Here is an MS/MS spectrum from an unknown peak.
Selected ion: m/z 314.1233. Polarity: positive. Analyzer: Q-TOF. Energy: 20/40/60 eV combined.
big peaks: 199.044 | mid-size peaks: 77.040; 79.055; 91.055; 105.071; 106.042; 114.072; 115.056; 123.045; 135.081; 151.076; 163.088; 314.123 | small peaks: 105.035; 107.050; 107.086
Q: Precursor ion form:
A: [M+H]+
Q: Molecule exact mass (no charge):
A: 313.1148
Q: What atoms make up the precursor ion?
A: C15H21FNO3S+
Q: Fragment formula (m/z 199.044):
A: C9H11O3S+
Q: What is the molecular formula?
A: C15H20FNO3S
Q: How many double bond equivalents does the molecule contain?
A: 6
Q: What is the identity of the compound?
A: (1R,5S,6R)-3-(4-ethoxy-3-methylbenzenesulfonyl)-6-(fluoromethyl)-3-azabicyclo[3.1.0]hexane
Q: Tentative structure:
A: S(=O)(=O)(c1ccc(OCC)c(C)c1)N1CC2C(CF)C2C1
